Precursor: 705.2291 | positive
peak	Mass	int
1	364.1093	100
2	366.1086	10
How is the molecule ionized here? [2M+Na]+
Formula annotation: C18H19N3O2S
Identify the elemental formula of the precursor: C36H38N6NaO4S2+
Peak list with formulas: 364.1093 C18H19N3NaO2S+
Instrument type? Bruker timsTOF Pro 2
Energy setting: 20/40/60 eV combined
CCS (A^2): 257.4
